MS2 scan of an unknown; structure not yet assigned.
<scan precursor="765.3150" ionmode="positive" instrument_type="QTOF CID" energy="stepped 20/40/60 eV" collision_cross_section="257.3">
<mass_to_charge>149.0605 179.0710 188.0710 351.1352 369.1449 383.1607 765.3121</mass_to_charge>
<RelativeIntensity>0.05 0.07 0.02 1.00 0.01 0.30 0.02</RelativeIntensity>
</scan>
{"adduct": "[2M+H]+", "neutral_mass": "382.1529", "precursor_ion": "C42H45N4O10+", "fragments": "383.1607 C21H23N2O5+; 351.1352 C20H19N2O4+; 179.0710 C10H11O3+; 149.0605 C9H9O2+", "formula": "C21H22N2O5", "rdbe": "12", "groups": "ester; amide; lactam; methoxy; benzene ring", "smiles": "COC(=O)c1cc(CNC(=O)c2cccc(N3CCCC3=O)c2)ccc1OC"}
